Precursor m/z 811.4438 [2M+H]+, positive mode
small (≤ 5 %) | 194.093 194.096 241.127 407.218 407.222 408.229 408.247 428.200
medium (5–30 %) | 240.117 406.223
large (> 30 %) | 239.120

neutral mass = 405.2165
formula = C23H27N5O2
fragments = 406.223 C23H28N5O2+; 194.096 C14H12N+
groups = amide; benzene ring; piperidine; pyrazole
smiles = Cc1noc(C2CCCN(C(=O)c3nn(-c4ccccc4)c4c3CCCCC4)C2)n1
instrument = Bruker timsTOF Pro 2
collision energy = 60 eV
ccs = 277.1
